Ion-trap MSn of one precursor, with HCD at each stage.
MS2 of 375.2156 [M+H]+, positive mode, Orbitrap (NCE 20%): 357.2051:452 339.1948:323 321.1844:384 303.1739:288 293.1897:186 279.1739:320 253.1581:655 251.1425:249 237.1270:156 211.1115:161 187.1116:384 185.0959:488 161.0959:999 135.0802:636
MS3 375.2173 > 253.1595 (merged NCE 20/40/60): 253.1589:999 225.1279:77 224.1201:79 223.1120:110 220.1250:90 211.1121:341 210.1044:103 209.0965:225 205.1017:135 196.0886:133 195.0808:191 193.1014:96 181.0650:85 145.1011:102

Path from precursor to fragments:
C22H31O5+ -(C4H10O4)-> C18H21O+
FORMULA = C22H30O5
CLASS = Steroids and steroid derivatives / Hydroxysteroids
SMILES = CC1CC2C(C(O)CC3(C)C2CCC3(O)C(=O)CO)C2(C)C=CC(=O)C=C12
NAME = methylprednisolone
